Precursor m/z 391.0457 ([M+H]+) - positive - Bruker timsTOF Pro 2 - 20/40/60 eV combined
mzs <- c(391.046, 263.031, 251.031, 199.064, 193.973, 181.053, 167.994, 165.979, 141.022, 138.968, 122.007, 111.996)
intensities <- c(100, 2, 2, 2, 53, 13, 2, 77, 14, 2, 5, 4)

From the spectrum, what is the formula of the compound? C17H15ClN4OS2
Inferred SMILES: O=C(NC1CCN(c2ncccc2Cl)C1)c1cnc(-c2ccsc2)s1
